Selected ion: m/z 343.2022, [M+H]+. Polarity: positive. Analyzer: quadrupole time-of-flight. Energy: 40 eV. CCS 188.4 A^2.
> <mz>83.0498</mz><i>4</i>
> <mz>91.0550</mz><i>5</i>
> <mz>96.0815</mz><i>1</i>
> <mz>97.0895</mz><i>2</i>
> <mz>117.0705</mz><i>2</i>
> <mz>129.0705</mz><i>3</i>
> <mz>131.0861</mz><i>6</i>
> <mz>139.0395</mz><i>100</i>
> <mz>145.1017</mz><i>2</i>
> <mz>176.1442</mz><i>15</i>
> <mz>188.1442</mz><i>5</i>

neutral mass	342.1943
candidate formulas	C20H26N2O3 (+1.7 ppm), C10H27FN8O2S (-3.6 ppm), C16H32ClFO4 (-7.0 ppm); 38 CHNOPSFCl formulas within 10 ppm
formula	C20H26N2O3
precursor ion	C20H27N2O3+
diagnostic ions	91.0550 = benzyl/tropylium
groups	amide; alcohol; tertiary amine; benzene ring; piperidine; furan
smiles	Cc1cc(CO)oc1C(=O)NCC1CCCN(C)C1c1ccccc1
